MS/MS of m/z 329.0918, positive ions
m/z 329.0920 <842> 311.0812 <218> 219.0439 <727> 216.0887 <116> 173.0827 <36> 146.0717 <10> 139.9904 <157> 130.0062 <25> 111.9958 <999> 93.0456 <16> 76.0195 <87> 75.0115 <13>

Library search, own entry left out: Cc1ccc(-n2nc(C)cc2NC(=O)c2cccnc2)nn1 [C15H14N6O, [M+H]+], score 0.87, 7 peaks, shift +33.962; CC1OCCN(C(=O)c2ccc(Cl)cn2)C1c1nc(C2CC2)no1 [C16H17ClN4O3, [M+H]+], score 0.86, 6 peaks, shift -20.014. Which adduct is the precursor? [M+H]+. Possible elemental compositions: C15H13ClN6O (+1.8 ppm), C10H18FN2O7P (+2.9 ppm), C14H18Cl2N4O (-3.8 ppm); 84 CHNOPSFCl formulas within 10 ppm. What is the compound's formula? C15H13ClN6O. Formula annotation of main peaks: 311.0812 C15H12ClN6+; 219.0439 C10H8ClN4+; 111.9958 C5H3ClN+. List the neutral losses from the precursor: H2O (water) to 311.0812. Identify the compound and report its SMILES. c1(C)ccc(-n2nc(C)cc2NC(=O)c2ccc(Cl)cn2)nn1. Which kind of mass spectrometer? Bruker timsTOF Pro 2. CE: stepped 20/40/60 eV. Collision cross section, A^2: 175.8.
